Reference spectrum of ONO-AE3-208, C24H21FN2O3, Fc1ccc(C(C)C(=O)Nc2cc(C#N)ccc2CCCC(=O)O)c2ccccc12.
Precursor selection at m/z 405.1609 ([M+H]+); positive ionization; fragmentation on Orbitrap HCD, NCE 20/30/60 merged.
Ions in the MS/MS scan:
152.0620/0.04
153.0698/0.25
169.0762/0.03
171.0607/0.02
173.0764/1.00
187.0870/0.12
277.0610/0.06
